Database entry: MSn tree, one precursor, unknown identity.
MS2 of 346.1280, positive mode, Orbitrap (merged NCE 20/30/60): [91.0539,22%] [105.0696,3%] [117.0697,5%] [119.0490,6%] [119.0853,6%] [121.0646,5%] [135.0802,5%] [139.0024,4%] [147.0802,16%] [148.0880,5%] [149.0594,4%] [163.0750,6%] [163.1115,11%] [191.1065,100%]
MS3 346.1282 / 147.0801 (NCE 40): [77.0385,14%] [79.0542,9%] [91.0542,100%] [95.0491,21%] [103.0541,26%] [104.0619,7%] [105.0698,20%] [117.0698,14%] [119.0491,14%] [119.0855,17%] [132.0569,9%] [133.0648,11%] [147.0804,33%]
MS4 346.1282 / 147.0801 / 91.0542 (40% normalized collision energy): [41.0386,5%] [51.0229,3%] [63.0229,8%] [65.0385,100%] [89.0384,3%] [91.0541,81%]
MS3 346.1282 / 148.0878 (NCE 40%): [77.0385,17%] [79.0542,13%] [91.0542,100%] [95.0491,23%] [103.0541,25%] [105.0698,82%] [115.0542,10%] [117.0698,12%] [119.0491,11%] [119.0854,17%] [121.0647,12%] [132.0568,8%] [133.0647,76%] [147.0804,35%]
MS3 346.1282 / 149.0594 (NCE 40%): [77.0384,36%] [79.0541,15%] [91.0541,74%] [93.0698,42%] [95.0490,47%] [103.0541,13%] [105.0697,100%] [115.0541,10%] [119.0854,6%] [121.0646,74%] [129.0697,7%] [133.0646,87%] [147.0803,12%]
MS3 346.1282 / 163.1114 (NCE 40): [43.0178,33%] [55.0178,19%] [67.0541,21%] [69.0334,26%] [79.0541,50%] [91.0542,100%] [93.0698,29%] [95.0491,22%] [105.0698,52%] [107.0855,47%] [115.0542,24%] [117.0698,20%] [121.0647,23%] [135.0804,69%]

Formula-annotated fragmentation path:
C18H20NO6+, minus C8H9NO5 gives C10H11O+, minus C3H4O gives C7H7+
C18H20NO6+, minus C8H8NO5 gives C10H12O+
C18H20NO6+, minus C9H11NO4 gives C9H9O2+
C18H20NO6+, minus C7H5NO5 gives C11H15O+
Adduct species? [M+H]+. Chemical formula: C18H19NO6. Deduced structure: C(=O)(NCc1cc2c(cc1OCC)CC(C)O2)c1ccc(C(=O)O)o1.
